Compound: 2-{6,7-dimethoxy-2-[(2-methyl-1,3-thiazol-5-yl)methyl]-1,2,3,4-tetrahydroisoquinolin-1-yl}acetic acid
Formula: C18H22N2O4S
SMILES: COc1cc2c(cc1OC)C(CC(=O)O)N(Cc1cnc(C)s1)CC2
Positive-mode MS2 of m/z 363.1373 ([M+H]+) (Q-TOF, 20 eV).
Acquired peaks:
363.1382 100
112.0222 80
252.1239 50
319.1479 47
250.1079 34
303.1169 34
192.1028 18
276.1054 15
190.0869 12
208.1341 5
206.1178 5
220.1340 3
Collision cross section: 187.2
